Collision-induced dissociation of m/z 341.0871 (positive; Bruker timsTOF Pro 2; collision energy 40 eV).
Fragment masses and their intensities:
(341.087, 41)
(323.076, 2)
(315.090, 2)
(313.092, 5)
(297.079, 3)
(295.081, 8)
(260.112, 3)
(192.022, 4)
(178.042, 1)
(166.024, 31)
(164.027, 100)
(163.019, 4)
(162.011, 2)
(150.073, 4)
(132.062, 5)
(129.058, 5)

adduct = [M+H]+
neutral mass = 340.0790
precursor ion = C16H16ClF2N2O2+
fragments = 313.092 C15H16ClF2N2O+, 295.081 C15H14ClF2N2+, 129.058 C9H7N+
neutral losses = CO (carbon monoxide) to 313.092
formula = C16H15ClF2N2O2
rdbe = 9
groups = amide, alcohol, benzene ring, pyridine, piperidine, aryl chloride
smiles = C1(O)(C(F)F)CCN(C(=O)c2ccnc3cc(Cl)ccc23)CC1
